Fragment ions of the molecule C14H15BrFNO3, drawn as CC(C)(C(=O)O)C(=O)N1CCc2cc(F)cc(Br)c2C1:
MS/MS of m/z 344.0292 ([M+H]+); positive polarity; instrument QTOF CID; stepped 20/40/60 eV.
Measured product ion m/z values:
Abundant (> 30 %) | 326.0195 [C14H14BrFNO2+], 227.9825 [C9H8BrFN+], 255.9773 [C10H8BrFNO+], 177.0590 [C10H8FNO+], 134.0531 [C9H7F+]
Less abundant (5–30 %) | 344.0301 [C14H16BrFNO3+], 148.0562 [C9H7FN+], 229.9983 [C9H10BrFN+], 149.0637 [C9H8FN+], 270.0291 [C12H14BrFN+], 87.0444 [C4H7O2+], 298.0253 [C13H14BrFNO+]
Collision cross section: 162.1
